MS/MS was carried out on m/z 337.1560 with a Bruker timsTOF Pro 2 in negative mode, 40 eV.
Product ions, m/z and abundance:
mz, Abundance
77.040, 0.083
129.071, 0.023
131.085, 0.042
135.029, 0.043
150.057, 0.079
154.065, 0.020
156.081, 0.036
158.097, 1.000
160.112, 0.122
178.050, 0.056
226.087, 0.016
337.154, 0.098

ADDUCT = [M-H]-
FORMULA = C20H22N2O3
SMILES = COC(=O)c1ccc(NC(=O)C2(c3ccccc3)CCNCC2)cc1
